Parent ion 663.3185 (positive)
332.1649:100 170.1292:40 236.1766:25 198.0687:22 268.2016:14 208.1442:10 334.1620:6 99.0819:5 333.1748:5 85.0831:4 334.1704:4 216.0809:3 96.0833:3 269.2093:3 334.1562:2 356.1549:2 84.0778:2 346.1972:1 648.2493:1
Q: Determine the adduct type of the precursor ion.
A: [2M+H]+
Q: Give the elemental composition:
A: C14H25N3O4S
Q: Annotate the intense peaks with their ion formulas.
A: 198.0687 C8H12N3OS+, 170.1292 C8H16N3O+, 99.0819 C6H11O+
Q: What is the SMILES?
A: C1C(N2CCNC2=O)CCCN1S(=O)(=O)C1(COC)CCC1
Q: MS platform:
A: Bruker timsTOF Pro 2
Q: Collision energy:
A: 20/40/60 eV combined
Q: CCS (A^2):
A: 254.9
